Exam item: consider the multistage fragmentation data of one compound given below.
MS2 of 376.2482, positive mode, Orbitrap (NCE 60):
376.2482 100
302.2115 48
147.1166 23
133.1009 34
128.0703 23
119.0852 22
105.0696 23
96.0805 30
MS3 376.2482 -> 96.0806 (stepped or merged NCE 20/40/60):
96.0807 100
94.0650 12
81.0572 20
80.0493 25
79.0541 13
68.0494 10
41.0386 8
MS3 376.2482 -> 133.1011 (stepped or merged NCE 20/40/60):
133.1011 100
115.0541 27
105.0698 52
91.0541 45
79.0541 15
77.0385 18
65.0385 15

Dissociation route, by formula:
C22H34NO4+ -(C16H24O4)-> C6H10N+
C22H34NO4+ -(C12H21NO4)-> C10H13+
ADDUCT: [M+H]+
FORMULA: C22H33NO4
NP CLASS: Alkaloids; Ornithine alkaloids
SMILES: CCC1C2CCCCN3C(C4CC(C)C(=O)O4)CC(C4C(C)C(=O)OC14)C23
REPORTED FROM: Stemona tuberosa, Stemona sessilifolia, Stemona japonica and others
